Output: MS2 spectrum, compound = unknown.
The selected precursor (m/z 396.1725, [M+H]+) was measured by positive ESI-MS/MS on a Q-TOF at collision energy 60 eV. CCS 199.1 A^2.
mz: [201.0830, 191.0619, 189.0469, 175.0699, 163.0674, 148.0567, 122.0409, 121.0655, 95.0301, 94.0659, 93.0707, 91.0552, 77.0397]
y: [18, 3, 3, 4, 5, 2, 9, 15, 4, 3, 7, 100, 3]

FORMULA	C22H22FN3O3
SMILES	COc1ccccc1CNC(=O)C1CCOC1c1cnn(-c2ccccc2F)c1
